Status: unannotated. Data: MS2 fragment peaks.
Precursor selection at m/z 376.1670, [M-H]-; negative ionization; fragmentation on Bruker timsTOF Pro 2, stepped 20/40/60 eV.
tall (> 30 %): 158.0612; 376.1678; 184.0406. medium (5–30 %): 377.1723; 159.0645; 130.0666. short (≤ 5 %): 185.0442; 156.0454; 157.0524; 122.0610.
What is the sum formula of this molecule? C22H23N3O3
Deduced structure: Cc1c(NC(=O)Cc2cc3ccccc3[nH]c2=O)cccc1N1CCOCC1
Identity: N-[2-methyl-3-(morpholin-4-yl)phenyl]-2-(2-oxo-1,2-dihydroquinolin-3-yl)acetamide
